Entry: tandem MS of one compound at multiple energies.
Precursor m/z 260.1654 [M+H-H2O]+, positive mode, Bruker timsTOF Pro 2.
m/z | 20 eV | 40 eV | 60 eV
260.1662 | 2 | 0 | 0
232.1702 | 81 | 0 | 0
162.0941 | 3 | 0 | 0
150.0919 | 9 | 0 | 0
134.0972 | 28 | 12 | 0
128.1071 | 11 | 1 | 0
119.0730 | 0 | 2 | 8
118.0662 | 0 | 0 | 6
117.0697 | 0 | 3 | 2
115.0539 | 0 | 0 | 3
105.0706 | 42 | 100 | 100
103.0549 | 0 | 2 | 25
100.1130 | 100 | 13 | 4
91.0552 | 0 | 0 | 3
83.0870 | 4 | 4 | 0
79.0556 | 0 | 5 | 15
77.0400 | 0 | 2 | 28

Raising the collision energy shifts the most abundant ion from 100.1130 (C6H14N+) to 105.0706 (C8H9+).
Q: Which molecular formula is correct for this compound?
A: C16H23NO3
Q: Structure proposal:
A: CCC(CC)(CNC(=O)Cc1ccc(C)cc1)C(=O)O
Q: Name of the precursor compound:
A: 2-ethyl-2-{[2-(4-methylphenyl)acetamido]methyl}butanoic acid
